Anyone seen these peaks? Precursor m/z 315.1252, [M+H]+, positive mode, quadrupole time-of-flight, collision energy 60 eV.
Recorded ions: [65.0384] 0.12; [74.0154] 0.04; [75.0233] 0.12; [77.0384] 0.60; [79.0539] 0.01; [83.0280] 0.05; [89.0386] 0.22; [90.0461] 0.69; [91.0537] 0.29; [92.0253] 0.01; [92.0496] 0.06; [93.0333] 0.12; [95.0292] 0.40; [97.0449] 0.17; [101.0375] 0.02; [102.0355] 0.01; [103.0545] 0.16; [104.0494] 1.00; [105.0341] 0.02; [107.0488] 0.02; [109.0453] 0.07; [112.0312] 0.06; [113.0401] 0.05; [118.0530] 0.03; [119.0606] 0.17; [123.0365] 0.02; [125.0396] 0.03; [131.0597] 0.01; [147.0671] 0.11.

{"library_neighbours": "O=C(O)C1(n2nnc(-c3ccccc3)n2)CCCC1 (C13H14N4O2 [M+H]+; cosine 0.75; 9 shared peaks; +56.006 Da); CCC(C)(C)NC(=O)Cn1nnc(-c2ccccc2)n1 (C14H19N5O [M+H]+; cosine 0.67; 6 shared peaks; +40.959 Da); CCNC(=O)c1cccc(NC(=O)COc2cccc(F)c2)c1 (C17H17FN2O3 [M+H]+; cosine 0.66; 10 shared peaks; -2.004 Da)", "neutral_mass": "314.1179", "formula": "C16H15FN4O2", "fragments": "95.0292 C6H4F+, 91.0537 C7H7+, 77.0384 C6H5+", "groups": "alcohol, benzene ring, aryl fluoride", "name": "1-(2-fluorophenoxy)-3-(5-phenyl-2H-1,2,3,4-tetrazol-2-yl)propan-2-ol", "smiles": "OC(COc1ccccc1F)Cn1nnc(-c2ccccc2)n1"}
